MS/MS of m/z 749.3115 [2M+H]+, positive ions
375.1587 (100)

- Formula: C19H23ClN4O2
- MS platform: Bruker timsTOF Pro 2
- Which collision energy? 20 eV
- Collision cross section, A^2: 263.0
